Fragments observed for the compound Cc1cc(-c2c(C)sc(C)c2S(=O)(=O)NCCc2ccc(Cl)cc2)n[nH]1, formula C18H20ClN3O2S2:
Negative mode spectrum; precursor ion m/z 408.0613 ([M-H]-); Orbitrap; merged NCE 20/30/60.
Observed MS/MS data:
big peaks (over 30%): 270.0373 [C10H12N3O2S2-]. mid-size peaks (5 to 30%): 61.9700 [NOS-]; 78.9727 [HNO2S-]; 79.9805 [H2NO2S-]; 152.0265 [C8H7ClN-]; 189.0483; 408.0613 [C18H19ClN3O2S2-]. small peaks (up to 5%): 63.9618 [O2S-]; 64.9696 [HO2S-]; 125.0157 [C7H6Cl-]; 191.0640; 205.0430.
